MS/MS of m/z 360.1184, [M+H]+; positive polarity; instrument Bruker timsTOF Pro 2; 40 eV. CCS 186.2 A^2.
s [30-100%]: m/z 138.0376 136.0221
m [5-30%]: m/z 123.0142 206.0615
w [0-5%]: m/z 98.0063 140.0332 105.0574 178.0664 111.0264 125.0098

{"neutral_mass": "359.1104", "fragments": "138.0376 C7H8NS+, 136.0221 C7H6NS+, 123.0142 C6H5NS+", "formula": "C18H18FN3O2S", "rdbe": "11", "groups": "amide, lactam, benzene ring, thiazole, aryl fluoride", "smiles": "O=C(NC(c1nccs1)C1CC1)c1cc(N2CCCC2=O)ccc1F"}
